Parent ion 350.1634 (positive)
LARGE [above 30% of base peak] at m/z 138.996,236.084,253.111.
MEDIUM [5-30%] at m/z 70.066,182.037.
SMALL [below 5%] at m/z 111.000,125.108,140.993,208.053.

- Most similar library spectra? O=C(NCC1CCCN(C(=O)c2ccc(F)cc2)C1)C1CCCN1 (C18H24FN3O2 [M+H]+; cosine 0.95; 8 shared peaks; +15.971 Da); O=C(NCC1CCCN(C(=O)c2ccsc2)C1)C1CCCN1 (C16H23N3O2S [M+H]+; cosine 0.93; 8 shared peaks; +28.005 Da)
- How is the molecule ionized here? [M+H]+
- Monoisotopic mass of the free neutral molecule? 349.1557
- Which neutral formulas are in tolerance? C18H24ClN3O2 (+1.2 ppm), C9H25F2N7OS2 (+8.9 ppm), C15H25ClF5N (-9.9 ppm); 53 CHNOPSFCl formulas within 10 ppm
- Elemental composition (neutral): C18H24ClN3O2
- Precursor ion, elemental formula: C18H25ClN3O2+
- Structure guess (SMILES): O=C(NCC1CCCN(C(=O)c2cccc(Cl)c2)C1)C1CCCN1
- Instrument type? Bruker timsTOF Pro 2
- Which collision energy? 40 eV
- CCS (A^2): 181.1
